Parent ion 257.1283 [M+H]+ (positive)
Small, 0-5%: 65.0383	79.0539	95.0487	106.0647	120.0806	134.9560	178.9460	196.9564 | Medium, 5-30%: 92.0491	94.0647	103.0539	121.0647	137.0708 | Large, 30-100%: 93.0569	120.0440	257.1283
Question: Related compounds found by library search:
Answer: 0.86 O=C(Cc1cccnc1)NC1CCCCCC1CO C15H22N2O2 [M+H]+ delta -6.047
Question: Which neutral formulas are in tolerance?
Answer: C15H16N2O2 (-0.6 ppm), C6H18FN6O2P (-1.0 ppm), C8H16N8S (-3.3 ppm), C10H19F3N2S (-4.2 ppm), C9H22Cl2N4 (-4.4 ppm); 10 CHNOPSFCl formulas within 5 ppm
Question: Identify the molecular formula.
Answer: C15H16N2O2
Question: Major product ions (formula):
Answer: 137.0708 C7H9N2O+; 121.0647 C8H9O+; 120.0440 C7H6NO+; 103.0539 C8H7+; 94.0647 C6H8N+; 93.0569 C6H7N+; 92.0491 C6H6N+
Question: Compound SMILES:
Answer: O=C(Cc1cccnc1)NC(CO)c1ccccc1
Question: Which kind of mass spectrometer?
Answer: Orbitrap ID-X
Question: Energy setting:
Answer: merged NCE 15/20/60
